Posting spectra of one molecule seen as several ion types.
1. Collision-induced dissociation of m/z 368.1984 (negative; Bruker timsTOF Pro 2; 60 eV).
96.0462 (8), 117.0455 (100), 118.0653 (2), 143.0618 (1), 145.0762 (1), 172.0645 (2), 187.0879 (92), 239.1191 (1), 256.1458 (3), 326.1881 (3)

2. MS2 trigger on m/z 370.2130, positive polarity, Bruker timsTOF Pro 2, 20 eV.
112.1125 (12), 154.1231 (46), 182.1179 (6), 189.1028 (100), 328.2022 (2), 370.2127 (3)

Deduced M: 369.2057 from 368.1984 as [M-H]-, 369.2057 from 370.2130 as [M+H]+.
formula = C21H27N3O3
fragments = from the [M+H]+ precursor, 189.1028 C11H13N2O+, 182.1179 C10H16NO2+, 154.1231 C9H16NO+, 112.1125 C7H14N+
smiles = CC(=O)NC1(C(=O)Nc2cccc(-c3nc(C)c(C)o3)c2)CCC(C)CC1
